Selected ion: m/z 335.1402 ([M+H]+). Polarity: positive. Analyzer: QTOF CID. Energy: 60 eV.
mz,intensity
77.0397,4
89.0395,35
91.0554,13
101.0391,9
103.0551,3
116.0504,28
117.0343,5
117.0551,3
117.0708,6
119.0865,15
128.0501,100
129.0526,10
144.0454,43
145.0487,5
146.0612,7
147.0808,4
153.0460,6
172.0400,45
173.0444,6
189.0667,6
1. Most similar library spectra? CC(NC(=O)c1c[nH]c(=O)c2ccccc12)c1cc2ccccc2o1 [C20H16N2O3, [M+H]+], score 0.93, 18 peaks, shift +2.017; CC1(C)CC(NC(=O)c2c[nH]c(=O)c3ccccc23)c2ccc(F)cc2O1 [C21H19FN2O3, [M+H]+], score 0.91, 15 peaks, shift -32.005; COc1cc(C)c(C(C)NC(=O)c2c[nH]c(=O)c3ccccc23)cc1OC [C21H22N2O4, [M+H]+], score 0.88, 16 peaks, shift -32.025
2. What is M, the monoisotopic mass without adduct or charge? 334.1317
3. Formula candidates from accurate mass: C11H25Cl2FN4O2 (-2.8 ppm), C20H18N2O3 (+3.5 ppm), C9H20F2N4O7 (+8.7 ppm); 65 CHNOPSFCl formulas within 10 ppm
4. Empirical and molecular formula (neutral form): C20H18N2O3
5. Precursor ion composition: C20H19N2O3+
6. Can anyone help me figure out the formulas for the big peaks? 172.0400 C10H6NO2+, 144.0454 C9H6NO+, 128.0501 C9H6N+, 119.0865 C9H11+, 116.0504 C8H6N+, 101.0391 C8H5+, 91.0554 C7H7+, 89.0395 C7H5+
7. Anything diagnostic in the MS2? 91.0554 = benzyl/tropylium
8. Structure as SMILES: Cc1cccc2c1OCCC2NC(=O)c1c[nH]c(=O)c2ccccc12
